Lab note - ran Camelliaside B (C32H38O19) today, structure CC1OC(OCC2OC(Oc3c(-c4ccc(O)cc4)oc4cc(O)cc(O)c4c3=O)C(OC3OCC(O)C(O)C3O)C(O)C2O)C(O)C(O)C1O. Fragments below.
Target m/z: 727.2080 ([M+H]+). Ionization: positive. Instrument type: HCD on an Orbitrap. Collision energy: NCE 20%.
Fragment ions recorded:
> 85.028	4
> 129.054	5
> 147.065	3
> 287.055	100
> 449.108	6
